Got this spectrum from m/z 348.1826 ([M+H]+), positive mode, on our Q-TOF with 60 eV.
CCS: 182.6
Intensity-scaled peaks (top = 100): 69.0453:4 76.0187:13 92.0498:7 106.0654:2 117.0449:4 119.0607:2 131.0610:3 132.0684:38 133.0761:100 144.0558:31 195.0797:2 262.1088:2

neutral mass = 347.1746
precursor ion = C20H22N5O+
fragments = 144.0558 C8H6N3+; 133.0761 C8H9N2+; 132.0684 C8H8N2+; 131.0610 C8H7N2+; 117.0449 C7H5N2+; 92.0498 C6H6N+; 76.0187 C5H2N+; 69.0453 C3H5N2+
formula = C20H21N5O
rdbe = 13
groups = amide, aniline nitrogen, benzene ring, pyridine, pyrazole
smiles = CC(C)C1CN(C(=O)c2cc(-n3cccn3)ccn2)c2ccccc2N1
